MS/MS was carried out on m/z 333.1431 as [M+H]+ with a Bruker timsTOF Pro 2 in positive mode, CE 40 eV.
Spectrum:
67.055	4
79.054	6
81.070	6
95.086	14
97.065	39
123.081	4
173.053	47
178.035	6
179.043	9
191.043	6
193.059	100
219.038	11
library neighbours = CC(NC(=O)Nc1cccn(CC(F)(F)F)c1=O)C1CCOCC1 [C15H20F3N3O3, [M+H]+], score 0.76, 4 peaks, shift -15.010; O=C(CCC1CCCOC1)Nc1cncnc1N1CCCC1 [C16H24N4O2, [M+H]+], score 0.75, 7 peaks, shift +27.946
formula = C15H19F3N2O3
fragments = 193.059 C7H8F3N2O+; 173.053 C7H7F2N2O+; 97.065 C6H9O+
smiles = COc1cc(C(F)(F)F)ncc1NC(=O)CCC1CCCOC1
